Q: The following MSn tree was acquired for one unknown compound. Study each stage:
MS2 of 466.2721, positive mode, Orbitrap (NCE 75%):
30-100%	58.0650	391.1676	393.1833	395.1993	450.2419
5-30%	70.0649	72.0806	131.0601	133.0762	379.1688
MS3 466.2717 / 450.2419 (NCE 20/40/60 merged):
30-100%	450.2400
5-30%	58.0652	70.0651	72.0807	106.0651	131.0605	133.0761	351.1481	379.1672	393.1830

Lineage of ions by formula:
C28H32N7+, minus CH4 gives C27H28N7+
1. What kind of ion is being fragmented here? [M+H]+
2. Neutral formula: C28H31N7
3. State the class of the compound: Benzimidazoles / Phenylbenzimidazoles
4. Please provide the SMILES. Cc1cc(N(C)C)ccc1-c1nc2ccc(-c3nc4ccc(N5CCN(C)CC5)cc4[nH]3)cc2[nH]1
5. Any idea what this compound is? Methylproamine
